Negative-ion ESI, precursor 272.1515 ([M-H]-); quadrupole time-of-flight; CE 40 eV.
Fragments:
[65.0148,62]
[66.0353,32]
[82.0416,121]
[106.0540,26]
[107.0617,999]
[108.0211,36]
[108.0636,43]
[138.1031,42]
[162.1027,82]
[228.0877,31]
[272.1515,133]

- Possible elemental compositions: C14H19N5O (-0.7 ppm), C14H27NS2 (+1.0 ppm), C11H20FN5O2 (-4.9 ppm), C8H21F2N5O3 (-9.0 ppm); 10 CHNOPSFCl formulas within 10 ppm
- Molecular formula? C14H19N5O
- formula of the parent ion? C14H18N5O-
- Propose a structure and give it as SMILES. C1(c2cc(C(=O)Nc3ccnn3CC(C)C)n[nH]2)CC1
